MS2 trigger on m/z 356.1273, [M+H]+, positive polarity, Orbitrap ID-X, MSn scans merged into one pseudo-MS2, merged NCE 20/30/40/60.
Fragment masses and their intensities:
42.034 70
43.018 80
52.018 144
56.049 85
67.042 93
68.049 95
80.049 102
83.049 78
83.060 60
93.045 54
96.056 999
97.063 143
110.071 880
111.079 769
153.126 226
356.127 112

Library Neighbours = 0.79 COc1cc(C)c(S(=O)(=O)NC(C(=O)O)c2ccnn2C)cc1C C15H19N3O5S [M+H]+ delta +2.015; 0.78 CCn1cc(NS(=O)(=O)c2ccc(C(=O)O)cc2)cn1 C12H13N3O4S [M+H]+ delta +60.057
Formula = C15H21N3O5S
Rdbe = 7
Smiles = CCCC(C)c1cc(NS(=O)(=O)c2cc(C(=O)OC)oc2C)n[nH]1
